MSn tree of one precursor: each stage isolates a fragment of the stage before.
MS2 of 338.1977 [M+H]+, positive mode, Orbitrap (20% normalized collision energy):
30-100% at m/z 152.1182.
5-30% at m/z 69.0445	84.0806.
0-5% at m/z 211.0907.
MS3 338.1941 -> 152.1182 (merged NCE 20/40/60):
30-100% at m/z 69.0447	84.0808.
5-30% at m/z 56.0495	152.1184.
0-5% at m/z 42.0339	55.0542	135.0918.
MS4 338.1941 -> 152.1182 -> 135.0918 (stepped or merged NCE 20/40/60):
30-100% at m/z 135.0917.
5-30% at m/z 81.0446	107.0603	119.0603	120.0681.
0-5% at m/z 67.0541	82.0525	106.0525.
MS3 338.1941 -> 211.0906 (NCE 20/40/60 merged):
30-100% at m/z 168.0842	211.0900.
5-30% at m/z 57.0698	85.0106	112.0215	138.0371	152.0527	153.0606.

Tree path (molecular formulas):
C19H24N5O+ -(C11H10N2O)-> C8H14N3+ -(H3N)-> C8H11N2+
- Formula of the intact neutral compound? C19H23N5O
- Give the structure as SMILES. O=C(NCCc1c[nH]c2ccccc12)N1CCCCC1c1ncc[nH]1
